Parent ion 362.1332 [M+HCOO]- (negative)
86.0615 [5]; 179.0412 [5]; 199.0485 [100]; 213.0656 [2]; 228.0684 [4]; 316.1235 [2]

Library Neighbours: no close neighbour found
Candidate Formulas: C14H18F3N3O2 (-0.4 ppm), C15H22F2NO2P (-2.0 ppm), C13H24N3O2PS (+7.3 ppm), C10H14F3N9 (+8.1 ppm); 37 CHNOPSFCl formulas within 10 ppm
Formula: C14H18F3N3O2
Rdbe: 6
Groups: alcohol, secondary amine, benzene ring, imidazole, trifluoromethyl
Smiles: Cn1c(CNC(C)(CO)CO)nc2cc(C(F)(F)F)ccc21
Instrument: Bruker timsTOF Pro 2
Collision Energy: 40 eV
Ccs: 182.2
